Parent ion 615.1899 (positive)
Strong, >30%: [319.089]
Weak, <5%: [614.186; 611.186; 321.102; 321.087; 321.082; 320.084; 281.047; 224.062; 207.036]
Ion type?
[2M+Na]+
Suggest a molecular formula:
C14H17FN2O2S
Looking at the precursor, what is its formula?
C28H34F2N4NaO4S2+
Instrument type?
Bruker timsTOF Pro 2
CE:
stepped 20/40/60 eV
CCS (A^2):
228.1
